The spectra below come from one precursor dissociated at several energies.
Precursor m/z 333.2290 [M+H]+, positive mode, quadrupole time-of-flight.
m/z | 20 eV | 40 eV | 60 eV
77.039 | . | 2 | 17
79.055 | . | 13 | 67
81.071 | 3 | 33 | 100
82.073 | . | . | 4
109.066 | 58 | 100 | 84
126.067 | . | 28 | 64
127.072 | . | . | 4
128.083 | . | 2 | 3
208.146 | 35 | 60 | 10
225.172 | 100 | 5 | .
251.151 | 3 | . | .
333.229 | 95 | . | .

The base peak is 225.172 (C11H21N4O+) when the collision energy is low and 81.071 (C6H9+) when it is high.
Formula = C18H28N4O2
Smiles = Cn1nc(CC2CCCCC2NC(=O)C=C2CCCC2)n(C)c1=O
